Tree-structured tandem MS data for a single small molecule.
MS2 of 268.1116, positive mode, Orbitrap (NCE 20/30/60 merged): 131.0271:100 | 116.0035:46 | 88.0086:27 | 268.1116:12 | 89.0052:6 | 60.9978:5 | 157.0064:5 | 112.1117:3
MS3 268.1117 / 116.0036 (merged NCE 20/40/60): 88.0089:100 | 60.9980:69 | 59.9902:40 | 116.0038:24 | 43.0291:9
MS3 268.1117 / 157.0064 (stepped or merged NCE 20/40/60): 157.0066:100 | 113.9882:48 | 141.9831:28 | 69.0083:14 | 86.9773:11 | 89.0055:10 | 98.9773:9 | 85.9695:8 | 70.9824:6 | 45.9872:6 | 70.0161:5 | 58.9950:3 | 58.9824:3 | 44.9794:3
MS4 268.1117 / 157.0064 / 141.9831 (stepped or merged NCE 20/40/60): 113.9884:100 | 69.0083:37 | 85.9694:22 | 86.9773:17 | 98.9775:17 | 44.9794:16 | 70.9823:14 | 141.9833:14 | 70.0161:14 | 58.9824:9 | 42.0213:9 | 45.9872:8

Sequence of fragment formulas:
C12H18N3O2S+, minus C9H14NO gives C3H4N2OS+
C12H18N3O2S+, minus C7H13N gives C5H5N2O2S+, minus CH3 gives C4H2N2O2S+
Q: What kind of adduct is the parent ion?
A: [M+H]+
Q: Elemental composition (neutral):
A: C12H17N3O2S
Q: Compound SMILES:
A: COc1cnc(NC(=O)NCC2CC=CCC2)s1
Q: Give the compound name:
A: 1-[(cyclohex-3-en-1-yl)methyl]-3-(5-methoxy-1,3-thiazol-2-yl)urea
